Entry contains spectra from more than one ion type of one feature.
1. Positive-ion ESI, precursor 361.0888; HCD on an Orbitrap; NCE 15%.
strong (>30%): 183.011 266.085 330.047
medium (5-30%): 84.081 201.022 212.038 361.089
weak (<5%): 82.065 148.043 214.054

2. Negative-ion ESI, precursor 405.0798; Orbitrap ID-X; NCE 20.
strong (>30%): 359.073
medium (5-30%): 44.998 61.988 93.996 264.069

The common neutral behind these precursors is 360.0815 from 361.0888 as [M+H]+, 360.0816 from 405.0798 as [M+HCOO]-.
1. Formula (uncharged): C14H20N2O5S2
2. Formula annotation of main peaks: from the [M+HCOO]- precursor, 359.073 C14H19N2O5S2-; 264.069 C13H14NO3S-; 93.996 CH4NO2S-
3. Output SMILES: CNS(=O)(=O)C1CCN(S(=O)(=O)c2cccc3c2OCC3)CC1
